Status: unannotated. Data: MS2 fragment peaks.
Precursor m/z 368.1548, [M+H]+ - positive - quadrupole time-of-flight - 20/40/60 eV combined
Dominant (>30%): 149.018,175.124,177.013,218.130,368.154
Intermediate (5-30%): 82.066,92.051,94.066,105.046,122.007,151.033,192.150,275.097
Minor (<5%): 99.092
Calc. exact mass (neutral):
367.1467
Main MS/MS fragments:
218.130 C12H16N3O+; 177.013 C8H5N2OS+; 175.124 C11H15N2+; 149.018 C7H5N2S+; 92.051 C6H6N+
The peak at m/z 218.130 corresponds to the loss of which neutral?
C7H6N2S
Which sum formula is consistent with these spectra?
C19H21N5OS
DBE:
12
Q: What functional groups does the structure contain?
amide, tertiary amine, aniline nitrogen, pyridine, piperidine, thiophene
Structure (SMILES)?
Nc1c(C(=O)NC2CCN(Cc3cccnc3)CC2)sc2ncccc12
